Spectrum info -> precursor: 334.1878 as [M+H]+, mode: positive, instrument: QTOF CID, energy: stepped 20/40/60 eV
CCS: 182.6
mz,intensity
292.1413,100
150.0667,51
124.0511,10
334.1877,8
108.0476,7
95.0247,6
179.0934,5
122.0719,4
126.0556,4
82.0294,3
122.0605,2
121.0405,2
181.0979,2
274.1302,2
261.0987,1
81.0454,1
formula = C16H23N5O3
smiles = CNC(=O)C1CC(=O)N(C2CN(c3nccc(OC(C)C)n3)C2)C1
name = N-methyl-5-oxo-1-{1-[4-(propan-2-yloxy)pyrimidin-2-yl]azetidin-3-yl}pyrrolidine-3-carboxamide
